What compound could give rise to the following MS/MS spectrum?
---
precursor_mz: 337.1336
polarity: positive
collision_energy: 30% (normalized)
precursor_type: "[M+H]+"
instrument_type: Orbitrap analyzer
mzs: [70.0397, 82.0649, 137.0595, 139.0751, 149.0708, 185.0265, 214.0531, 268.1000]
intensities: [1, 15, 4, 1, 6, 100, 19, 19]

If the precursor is [M+H]+, then M = 337.1336 - 1.0073 = 336.1263 Da.
Neutral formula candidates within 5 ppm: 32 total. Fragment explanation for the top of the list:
C12H21FN4O4S -1.3 ppm, 100%
C10H15F3N8O2 -2.0 ppm, 100%
C15H20N4O3S +2.1 ppm, 100%
C13H25N2O4PS -2.8 ppm, 99%
C10H21ClN8OS +4.7 ppm, 100%
Spectrum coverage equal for C15H20N4O3S and C10H15F3N8O2. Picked C15H20N4O3S, +2.1 ppm, RDBE 8.
Peak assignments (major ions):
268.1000 C13H18NO3S+, loss of C2H3N3
214.0531 C9H12NO3S+, loss of C6H9N3
185.0265 C8H9O3S+, loss of C7H12N4
82.0649 C5H8N+, loss of C10H13N3O3S
Substructure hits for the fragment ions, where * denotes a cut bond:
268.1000 *C1CCN(S(=O)(=O)c2ccc(OCC)cc2)CC1
185.0265 *S(=O)(=O)c1ccc(OCC)cc1
82.0649 *C1CCN(*)CC1
Taken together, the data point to CCOc1ccc(S(=O)(=O)N2CCC(n3ccnn3)CC2)cc1 (C15H20N4O3S).
